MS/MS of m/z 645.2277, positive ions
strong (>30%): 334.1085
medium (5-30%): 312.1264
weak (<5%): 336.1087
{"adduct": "[2M+Na]+", "formula": "C15H21NO4S", "fragments": "334.1085 C15H21NNaO4S+", "instrument": "Bruker timsTOF Pro 2", "collision_energy": "20 eV", "ccs": "251.5"}
